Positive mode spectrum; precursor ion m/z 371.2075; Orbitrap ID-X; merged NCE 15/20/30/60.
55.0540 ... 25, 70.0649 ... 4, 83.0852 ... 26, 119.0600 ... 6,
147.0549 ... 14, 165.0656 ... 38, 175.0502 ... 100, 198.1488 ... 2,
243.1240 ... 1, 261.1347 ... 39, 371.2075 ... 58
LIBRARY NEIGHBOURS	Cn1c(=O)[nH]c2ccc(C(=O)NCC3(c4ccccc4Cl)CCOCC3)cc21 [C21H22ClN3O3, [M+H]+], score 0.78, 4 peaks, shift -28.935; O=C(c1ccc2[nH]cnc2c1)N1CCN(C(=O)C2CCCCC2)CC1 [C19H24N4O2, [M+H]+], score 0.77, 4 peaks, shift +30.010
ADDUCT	[M+H]+
FORMULA	C20H26N4O3
RDBE	10
SMILES	Cn1c(=O)[nH]c2ccc(C(=O)NC3CCN(C(=O)C4CCCCC4)C3)cc21
